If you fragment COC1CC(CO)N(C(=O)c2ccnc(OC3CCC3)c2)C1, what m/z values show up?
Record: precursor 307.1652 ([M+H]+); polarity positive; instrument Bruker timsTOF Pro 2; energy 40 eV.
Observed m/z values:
122.024 100
94.029 34
82.065 18
140.035 15
253.119 13
235.108 11
203.082 6
80.049 5
114.091 5
195.077 4
221.093 4
66.033 4
139.050 4
163.051 3
175.087 3
135.055 2
Ion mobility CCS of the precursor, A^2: 175.0
